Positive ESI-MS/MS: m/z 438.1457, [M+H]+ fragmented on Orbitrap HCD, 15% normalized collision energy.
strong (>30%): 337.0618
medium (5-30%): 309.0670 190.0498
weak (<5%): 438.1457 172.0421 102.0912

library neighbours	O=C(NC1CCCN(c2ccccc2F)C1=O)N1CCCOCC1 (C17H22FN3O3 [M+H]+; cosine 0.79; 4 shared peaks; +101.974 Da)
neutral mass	437.1387
formula	C23H20FN3O5
smiles	O=C(Cn1c(=O)n(-c2ccc(F)cc2)c(=O)c2oc3ccccc3c21)NCC1CCCO1
